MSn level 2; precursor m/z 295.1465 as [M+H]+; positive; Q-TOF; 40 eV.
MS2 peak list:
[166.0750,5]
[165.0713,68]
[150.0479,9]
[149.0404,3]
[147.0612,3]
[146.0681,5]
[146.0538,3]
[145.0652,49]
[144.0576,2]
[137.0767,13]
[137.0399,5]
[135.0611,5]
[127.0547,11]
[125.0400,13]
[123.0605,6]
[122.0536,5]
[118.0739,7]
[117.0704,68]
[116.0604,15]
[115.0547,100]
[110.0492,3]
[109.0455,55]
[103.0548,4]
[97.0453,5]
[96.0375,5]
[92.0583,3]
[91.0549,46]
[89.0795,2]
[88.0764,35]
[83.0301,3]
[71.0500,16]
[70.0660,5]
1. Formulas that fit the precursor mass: C13H24FO4P (-1.4 ppm), C14H24ClFO3 (-2.0 ppm), C15H19FN2O3 (+4.3 ppm), C9H20FN6O2P (+7.8 ppm); 27 CHNOPSFCl formulas within 10 ppm
2. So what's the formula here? C15H19FN2O3
3. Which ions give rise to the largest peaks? 165.0713 C10H10FO+; 145.0652 C10H9O+; 117.0704 C9H9+; 115.0547 C9H7+; 109.0455 C7H6F+
4. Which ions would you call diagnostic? 109.0455 = fluorobenzyl
5. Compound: 1-[(3-cyclopropoxy-2-fluorophenyl)methyl]-3-[(3R)-oxolan-3-yl]urea
6. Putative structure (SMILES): O=C(NCc1cccc(OC2CC2)c1F)NC1CCOC1
